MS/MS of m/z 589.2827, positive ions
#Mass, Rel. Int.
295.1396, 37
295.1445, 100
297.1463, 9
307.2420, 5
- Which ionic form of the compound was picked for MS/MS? [2M+H]+
- How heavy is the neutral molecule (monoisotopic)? 294.1380
- Predicted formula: C15H19FN2O3
- Which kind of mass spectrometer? Bruker timsTOF Pro 2
- Energy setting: 20 eV
- CCS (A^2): 249.6
